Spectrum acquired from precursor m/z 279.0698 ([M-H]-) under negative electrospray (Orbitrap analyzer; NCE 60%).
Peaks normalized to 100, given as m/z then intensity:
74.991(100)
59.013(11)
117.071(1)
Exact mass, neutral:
280.0769
Precursor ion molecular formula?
C14H15O4S-
Assign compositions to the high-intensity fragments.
74.991 C2H3OS-; 59.013 C2H3O2-
Annotate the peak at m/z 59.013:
C2H3O2-
To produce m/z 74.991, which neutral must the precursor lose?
C12H12O3
Diagnostic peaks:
59.013 = acetate or sugar cross-ring ion
Formula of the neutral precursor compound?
C14H16O4S
How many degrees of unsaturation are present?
7
Compound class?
Carbonyl compounds
Contained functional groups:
carboxylic acid; ketone; thioether; benzene ring
So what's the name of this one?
Esonarimod
Canonical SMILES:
C(CSC(C)=O)(CC(=O)c1ccc(C)cc1)C(=O)O
